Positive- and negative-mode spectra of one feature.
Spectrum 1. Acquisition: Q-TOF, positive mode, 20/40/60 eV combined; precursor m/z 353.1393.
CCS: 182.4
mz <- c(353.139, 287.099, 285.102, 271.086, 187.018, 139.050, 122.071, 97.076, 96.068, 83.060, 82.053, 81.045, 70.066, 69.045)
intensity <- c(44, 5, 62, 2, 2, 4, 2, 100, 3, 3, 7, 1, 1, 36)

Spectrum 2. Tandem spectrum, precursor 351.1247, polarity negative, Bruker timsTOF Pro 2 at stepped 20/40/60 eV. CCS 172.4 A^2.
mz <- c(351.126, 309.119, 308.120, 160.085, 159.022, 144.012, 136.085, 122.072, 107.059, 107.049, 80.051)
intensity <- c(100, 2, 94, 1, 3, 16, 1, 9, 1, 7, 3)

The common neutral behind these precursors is 352.1320 from 353.1393 as [M+H]+; 352.1320 from 351.1247 as [M-H]-.
Q: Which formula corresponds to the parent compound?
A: C14H20N6O3S
Q: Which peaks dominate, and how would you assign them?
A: from the [M+H]+ precursor, 285.102 C11H17N4O3S+; 97.076 C5H9N2+; 82.053 C4H6N2+; 69.045 C3H5N2+
Q: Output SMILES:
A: CN1CCN(S(=O)(=O)c2cc(C(N)=O)n(C)c2)CC1c1ncc[nH]1
